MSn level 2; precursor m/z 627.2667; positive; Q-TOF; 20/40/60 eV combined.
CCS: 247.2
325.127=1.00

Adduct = [2M+Na]+
Neutral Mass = 302.1379
Formula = C15H18N4O3
Fragments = 325.127 C15H18N4NaO3+
